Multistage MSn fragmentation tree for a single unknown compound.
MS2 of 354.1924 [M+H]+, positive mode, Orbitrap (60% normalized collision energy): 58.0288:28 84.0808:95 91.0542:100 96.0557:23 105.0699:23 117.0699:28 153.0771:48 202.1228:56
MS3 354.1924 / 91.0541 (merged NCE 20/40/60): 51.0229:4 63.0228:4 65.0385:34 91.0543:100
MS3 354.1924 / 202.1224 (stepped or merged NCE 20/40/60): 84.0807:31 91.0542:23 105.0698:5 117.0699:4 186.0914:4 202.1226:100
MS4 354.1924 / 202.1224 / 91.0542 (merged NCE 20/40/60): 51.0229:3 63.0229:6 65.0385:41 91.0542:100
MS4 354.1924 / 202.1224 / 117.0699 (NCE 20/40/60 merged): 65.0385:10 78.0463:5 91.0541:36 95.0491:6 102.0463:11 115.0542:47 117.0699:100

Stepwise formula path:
C19H24N5O2+, minus C12H17N5O2 gives C7H7+
C19H24N5O2+, minus C6H8N4O gives C13H16NO+, minus C6H9NO gives C7H7+
C19H24N5O2+, minus C6H8N4O gives C13H16NO+, minus C4H7NO gives C9H9+
Formula	C19H23N5O2
Smiles	CNC(=O)c1ccc(NC(=O)N2CCCC2(C)Cc2ccccc2)nn1
